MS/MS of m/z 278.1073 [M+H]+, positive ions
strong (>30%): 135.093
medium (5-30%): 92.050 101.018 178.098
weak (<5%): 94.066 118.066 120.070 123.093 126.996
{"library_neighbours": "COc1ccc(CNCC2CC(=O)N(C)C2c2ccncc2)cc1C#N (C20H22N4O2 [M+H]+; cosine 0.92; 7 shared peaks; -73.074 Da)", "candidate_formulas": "C7H18F2N3O4P (-1.0 ppm), C12H15N5OS (+1.1 ppm), C9H13F2N5O3 (+5.0 ppm), C13H16N3O2P (+7.3 ppm), C8H17F2NO7 (+9.8 ppm); 25 CHNOPSFCl formulas within 10 ppm", "formula": "C12H15N5OS", "fragments": "135.093 C8H11N2+, 101.018 C3H5N2S+, 92.050 C6H6N+", "name": "1-{[2-(dimethylamino)pyridin-3-yl]methyl}-3-(1,3-thiazol-2-yl)urea", "smiles": "CN(C)c1ncccc1CNC(=O)Nc1nccs1", "instrument": "Bruker timsTOF Pro 2", "collision_energy": "40 eV", "ccs": "161.1"}
